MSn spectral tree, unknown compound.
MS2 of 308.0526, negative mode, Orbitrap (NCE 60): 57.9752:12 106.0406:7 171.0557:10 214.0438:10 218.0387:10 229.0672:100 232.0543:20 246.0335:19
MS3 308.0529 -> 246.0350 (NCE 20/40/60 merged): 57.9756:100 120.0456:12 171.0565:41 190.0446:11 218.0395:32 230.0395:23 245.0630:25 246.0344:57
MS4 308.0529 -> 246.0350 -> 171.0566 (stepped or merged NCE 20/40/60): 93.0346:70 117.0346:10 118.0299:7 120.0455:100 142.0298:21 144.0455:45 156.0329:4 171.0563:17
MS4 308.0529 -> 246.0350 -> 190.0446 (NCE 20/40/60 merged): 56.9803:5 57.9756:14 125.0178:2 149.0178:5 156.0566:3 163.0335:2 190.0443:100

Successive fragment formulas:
C13H14N3O2S2- -(C2H6S)-> C11H8N3O2S- -(C2O2)-> C9H8N3S-
Adduct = [M-H]-
Formula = C13H15N3O2S2
Smiles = CSc1ncc(C)c(Nc2ccc(S(C)(=O)=O)cc2)n1
